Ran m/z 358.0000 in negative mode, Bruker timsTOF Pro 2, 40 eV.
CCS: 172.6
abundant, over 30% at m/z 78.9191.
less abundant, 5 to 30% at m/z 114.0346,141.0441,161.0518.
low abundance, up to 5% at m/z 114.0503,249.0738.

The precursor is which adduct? [M-H]-
What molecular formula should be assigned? C16H11BrFN3O
Fragment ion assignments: 161.0518 C9H6FN2-, 141.0441 C9H5N2-, 78.9191 Br-
Which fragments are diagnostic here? 78.9191 = bromide
Tentative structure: c1c(C(=O)Nc2ccccc2Br)ccc(-n2cccn2)c1F
What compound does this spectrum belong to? N-(2-bromophenyl)-3-fluoro-4-(1H-pyrazol-1-yl)benzamide
